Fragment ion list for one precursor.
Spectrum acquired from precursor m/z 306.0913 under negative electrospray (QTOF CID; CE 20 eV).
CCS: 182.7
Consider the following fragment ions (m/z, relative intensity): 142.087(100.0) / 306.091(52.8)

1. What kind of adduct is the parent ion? [M-H]-
2. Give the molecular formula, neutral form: C14H17N3O3S
3. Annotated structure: O=C(Cc1cn2ccsc2n1)NC1(C(=O)O)CCCCC1
4. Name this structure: 1-(2-{imidazo[2,1-b][1,3]thiazol-6-yl}acetamido)cyclohexane-1-carboxylic acid
